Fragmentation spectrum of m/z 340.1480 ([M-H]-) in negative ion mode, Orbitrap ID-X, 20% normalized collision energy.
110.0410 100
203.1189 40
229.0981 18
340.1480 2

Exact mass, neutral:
341.1540
Candidate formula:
C19H20FN3O2
Best-matching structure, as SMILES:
CCC(=O)N1CCc2ccc(NC(=O)Nc3ccccc3F)cc2C1
